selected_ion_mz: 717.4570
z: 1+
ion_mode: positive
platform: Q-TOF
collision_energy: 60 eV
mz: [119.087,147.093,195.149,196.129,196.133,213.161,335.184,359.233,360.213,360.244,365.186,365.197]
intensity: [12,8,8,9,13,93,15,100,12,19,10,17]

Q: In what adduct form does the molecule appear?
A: [2M+H]+
Q: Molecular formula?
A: C21H30N2O3
Q: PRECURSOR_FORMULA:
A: C42H61N4O6+
Q: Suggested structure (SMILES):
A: CCc1ccccc1CC(=O)N1CCC(CC2OCCC2C(N)=O)CC1
